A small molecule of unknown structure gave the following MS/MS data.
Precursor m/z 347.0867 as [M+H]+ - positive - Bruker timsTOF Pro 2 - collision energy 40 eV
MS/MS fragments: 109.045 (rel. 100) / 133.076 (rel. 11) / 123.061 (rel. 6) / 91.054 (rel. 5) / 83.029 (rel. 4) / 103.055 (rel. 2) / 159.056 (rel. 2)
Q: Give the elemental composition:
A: C17H15FN2O3S
Q: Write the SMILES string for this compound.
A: Cc1cccc(-c2noc(CS(=O)(=O)Cc3ccc(F)cc3)n2)c1
